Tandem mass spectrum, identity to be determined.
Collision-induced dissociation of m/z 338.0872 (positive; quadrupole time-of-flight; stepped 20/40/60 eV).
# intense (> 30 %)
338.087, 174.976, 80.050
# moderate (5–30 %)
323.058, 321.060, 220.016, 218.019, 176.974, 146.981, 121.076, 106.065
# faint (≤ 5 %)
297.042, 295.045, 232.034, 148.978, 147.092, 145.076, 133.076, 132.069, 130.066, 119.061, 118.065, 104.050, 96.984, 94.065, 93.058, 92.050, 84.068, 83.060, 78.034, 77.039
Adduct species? [M+H]+. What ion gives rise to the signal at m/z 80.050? C5H6N+. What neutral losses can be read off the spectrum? H3N (ammonia) to 321.060. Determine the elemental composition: C16H14ClF2N3O. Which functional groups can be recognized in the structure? amide, secondary amine, benzene ring, pyridine, piperazine, aryl fluoride, aryl chloride. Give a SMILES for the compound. O=C(c1cc(F)c(Cl)cc1F)N1CCNC(c2cccnc2)C1.
